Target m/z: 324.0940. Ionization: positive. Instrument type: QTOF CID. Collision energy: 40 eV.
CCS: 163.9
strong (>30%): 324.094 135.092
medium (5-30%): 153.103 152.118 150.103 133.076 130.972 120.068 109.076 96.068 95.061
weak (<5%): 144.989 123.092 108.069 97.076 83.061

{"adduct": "[M+H]+", "neutral_mass": "323.0859", "precursor_ion": "C15H19ClN3OS+", "formula": "C15H18ClN3OS", "rdbe": "8", "smiles": "Cc1cn2c(n1)CCC(NC(=O)CCc1cc(Cl)cs1)C2", "name": "3-(4-chlorothiophen-2-yl)-N-{2-methyl-5H,6H,7H,8H-imidazo[1,2-a]pyridin-6-yl}propanamide"}
